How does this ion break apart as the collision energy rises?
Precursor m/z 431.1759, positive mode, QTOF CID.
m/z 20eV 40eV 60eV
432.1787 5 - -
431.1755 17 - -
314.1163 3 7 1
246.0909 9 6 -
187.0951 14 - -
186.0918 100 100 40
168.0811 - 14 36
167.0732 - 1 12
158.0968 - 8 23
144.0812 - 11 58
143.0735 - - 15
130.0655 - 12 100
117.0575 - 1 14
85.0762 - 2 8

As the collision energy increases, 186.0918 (C12H12NO+) gives way to 130.0655 (C9H8N+) as the dominant ion.
- What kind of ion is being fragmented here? [M+H]+
- Exercise: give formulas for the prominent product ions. 186.0918 C12H12NO+; 168.0811 C12H10N+; 158.0968 C11H12N+; 144.0812 C10H10N+; 143.0735 C10H9N+; 130.0655 C9H8N+; 117.0575 C8H7N+
- Formula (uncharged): C21H26N4O4S
- Proposed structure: Cc1noc(C)c1S(=O)(=O)N1CCN(C(=O)CCCc2c[nH]c3ccccc23)CC1
